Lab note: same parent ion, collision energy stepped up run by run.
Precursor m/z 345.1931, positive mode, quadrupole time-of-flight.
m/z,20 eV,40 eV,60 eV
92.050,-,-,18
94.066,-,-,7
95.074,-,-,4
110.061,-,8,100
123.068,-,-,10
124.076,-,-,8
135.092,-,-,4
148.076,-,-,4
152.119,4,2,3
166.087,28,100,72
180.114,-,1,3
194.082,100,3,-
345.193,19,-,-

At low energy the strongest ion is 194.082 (C10H12NO3+), but at high energy 110.061 (C6H8NO+) outgrows it.
What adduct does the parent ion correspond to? [M+H]+. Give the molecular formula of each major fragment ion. 194.082 C10H12NO3+, 166.087 C9H12NO2+, 110.061 C6H8NO+, 92.050 C6H6N+. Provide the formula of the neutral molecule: C18H24N4O3. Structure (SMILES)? Cc1ccn(CC(C)(O)C(=O)N2CCC(c3ncc[nH]3)CC2)c(=O)c1.
